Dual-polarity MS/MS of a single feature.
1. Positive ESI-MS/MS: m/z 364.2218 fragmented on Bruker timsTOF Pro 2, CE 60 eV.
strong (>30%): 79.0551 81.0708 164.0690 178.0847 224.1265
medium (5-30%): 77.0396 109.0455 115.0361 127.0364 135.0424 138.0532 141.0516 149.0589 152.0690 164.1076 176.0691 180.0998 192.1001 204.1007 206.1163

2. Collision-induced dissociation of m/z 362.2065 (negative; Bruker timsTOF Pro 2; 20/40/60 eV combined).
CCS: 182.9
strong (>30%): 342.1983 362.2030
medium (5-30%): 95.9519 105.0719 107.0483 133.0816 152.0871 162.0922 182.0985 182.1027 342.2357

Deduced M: 363.2145 from 364.2218 as [M+H]+, 363.2138 from 362.2065 as [M-H]-.
{"formula": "C17H28F3N3O2", "fragments": "from the [M+H]+ precursor, 224.1265 C10H17F3NO+; 180.0998 C8H13F3N+; 178.0847 C8H11F3N+; 164.0690 C7H9F3N+; 81.0708 C6H9+", "smiles": "NCC1CCC(NC(=O)N2CCC(C(F)(F)F)C3(CCOCC3)C2)C1", "name": "N-[3-(aminomethyl)cyclopentyl]-5-(trifluoromethyl)-9-oxa-2-azaspiro[5.5]undecane-2-carboxamide"}
